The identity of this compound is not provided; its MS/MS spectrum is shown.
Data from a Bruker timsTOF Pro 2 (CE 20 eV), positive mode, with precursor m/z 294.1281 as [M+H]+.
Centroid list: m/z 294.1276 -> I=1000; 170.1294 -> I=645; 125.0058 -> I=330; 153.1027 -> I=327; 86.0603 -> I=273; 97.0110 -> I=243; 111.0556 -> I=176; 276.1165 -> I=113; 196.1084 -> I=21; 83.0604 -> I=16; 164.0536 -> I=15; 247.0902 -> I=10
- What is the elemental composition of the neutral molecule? C14H19N3O2S
- What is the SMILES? CC(C)c1noc(CCCNC(=O)Cc2cccs2)n1
